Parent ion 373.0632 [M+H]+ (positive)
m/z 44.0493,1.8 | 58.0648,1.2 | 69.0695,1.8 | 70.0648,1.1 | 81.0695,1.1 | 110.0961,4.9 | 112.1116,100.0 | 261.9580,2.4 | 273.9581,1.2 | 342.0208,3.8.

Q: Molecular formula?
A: C12H17IN6
Q: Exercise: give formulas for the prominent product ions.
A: 342.0208 C11H13IN5+, 112.1116 C7H14N+, 110.0961 C7H12N+
Q: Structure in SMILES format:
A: CN1CCC(Cn2nc(I)c3c(N)ncnc32)CC1
Q: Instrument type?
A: Orbitrap ID-X
Q: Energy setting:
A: 45% (normalized)
